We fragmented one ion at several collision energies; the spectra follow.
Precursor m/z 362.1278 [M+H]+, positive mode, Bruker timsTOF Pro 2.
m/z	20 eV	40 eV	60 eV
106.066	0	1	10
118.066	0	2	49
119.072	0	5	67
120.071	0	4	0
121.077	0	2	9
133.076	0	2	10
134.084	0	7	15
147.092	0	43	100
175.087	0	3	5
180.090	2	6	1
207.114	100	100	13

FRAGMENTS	147.092 C9H11N2+, 134.084 C8H10N2+, 118.066 C8H8N+
FORMULA	C18H20ClN3O3
SMILES	COCC(=O)Nc1ccc(NC(C)C(=O)Nc2ccccc2Cl)cc1
